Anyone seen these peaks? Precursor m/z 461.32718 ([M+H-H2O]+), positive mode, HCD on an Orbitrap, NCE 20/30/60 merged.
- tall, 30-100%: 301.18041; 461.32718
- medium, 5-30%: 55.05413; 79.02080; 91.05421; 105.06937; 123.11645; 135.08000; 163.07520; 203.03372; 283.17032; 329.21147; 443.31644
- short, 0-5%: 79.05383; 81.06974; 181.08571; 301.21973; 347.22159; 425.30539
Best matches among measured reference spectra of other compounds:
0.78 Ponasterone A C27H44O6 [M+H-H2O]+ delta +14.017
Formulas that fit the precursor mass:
C21H43F5N4O2 (-0.3 ppm), C28H46O6 (+2.2 ppm), C26H48F2O3S (+2.6 ppm), C28H47ClN2O2 (-4.5 ppm); 30 CHNOPSFCl formulas within 5 ppm
What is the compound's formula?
C28H46O6
Major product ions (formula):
329.21147 C21H29O3+, 301.18041 C19H25O3+, 163.07520 C10H11O2+
Please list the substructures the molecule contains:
ketone; alcohol; steroid-type tetracycle
Assigned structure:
CC(C)C(C)CC(O)C(C)(O)C1CCC2(O)C3=CC(=O)C4CC(O)C(O)CC4(C)C3CCC12C
